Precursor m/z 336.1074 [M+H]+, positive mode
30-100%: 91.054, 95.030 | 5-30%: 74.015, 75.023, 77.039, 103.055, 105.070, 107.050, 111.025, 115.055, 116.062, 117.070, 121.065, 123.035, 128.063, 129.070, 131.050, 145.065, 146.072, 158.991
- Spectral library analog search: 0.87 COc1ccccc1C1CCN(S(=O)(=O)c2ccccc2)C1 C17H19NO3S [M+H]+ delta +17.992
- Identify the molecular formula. C17H18FNO3S
- Determine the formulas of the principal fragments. 146.072 C10H10O+, 131.050 C9H7O+, 128.063 C10H8+, 121.065 C8H9O+, 103.055 C8H7+, 95.030 C6H4F+, 91.054 C7H7+, 75.023 C6H3+
- What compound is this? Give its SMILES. COc1ccccc1C1CCN(S(=O)(=O)c2ccccc2F)C1
- What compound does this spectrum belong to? 1-(2-fluorobenzenesulfonyl)-3-(2-methoxyphenyl)pyrrolidine
- Instrument: Bruker timsTOF Pro 2
- Collision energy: 60 eV
- Collision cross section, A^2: 166.8
